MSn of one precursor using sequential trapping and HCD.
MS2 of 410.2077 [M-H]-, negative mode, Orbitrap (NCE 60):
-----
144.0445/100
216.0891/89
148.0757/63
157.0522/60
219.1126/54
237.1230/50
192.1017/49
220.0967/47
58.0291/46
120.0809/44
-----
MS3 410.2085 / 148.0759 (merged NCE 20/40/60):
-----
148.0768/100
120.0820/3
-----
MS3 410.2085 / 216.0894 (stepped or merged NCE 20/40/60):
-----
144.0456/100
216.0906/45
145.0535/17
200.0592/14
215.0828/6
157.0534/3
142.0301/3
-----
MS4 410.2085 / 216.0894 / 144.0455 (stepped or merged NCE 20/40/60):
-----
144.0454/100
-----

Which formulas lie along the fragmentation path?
C23H28N3O4-, minus C14H18N2O3 gives C9H10NO-
C23H28N3O4-, minus C11H16NO2 gives C12H12N2O2-, minus C3H6NO gives C9H6NO-
1. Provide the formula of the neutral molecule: C23H29N3O4
2. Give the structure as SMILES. CCOC(=O)c1c(C)[nH]c(CCC(=O)NCCc2c[nH]c3ccc(OC)cc23)c1C
3. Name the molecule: ETHYL 5-(2-{[2-(5-METHOXY-1H-INDOL-3-YL)ETHYL]CARBAMOYL}ETHYL)-2,4-DIMETHYL-1H-PYRROLE-3-CARBOXYLATE
